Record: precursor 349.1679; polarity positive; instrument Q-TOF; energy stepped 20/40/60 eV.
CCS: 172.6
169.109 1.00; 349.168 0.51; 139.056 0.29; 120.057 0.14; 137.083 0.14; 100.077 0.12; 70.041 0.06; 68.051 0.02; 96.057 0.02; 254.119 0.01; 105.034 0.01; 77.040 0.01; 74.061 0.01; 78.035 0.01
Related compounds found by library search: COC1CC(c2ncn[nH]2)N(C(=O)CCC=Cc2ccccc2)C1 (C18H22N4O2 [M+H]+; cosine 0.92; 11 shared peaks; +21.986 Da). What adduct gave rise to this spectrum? [M+H]+. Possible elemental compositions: C17H21FN4O3 (+2.5 ppm), C12H22ClFN8O (+4.9 ppm), C12H27F2N2O5P (-5.6 ppm), C12H21F5N4O2 (+6.2 ppm); 58 CHNOPSFCl formulas within 10 ppm. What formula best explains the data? C17H21FN4O3. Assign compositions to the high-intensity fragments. 139.056 C8H8FO+; 100.077 C5H10NO+; 70.041 C2H4N3+. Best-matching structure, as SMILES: COc1ccc(CCC(=O)N2CC(OC)CC2c2ncn[nH]2)cc1F.
